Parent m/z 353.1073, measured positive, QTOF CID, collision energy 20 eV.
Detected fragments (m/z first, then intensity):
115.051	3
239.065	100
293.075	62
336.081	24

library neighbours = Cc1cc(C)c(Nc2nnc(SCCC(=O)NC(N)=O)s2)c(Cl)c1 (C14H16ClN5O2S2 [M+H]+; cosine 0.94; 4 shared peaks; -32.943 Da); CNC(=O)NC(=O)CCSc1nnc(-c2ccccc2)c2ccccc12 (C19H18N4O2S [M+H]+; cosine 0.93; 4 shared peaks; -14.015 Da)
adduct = [M+H]+
neutral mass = 352.0994
formula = C18H16N4O2S
fragments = 336.081 C18H14N3O2S+; 293.075 C17H13N2OS+; 239.065 C14H11N2S+; 115.051 C4H7N2O2+
rdbe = 13
groups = amide; imide; urea; thioether; benzene ring
smiles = NC(=O)NC(=O)CCSc1nnc(-c2ccccc2)c2ccccc12
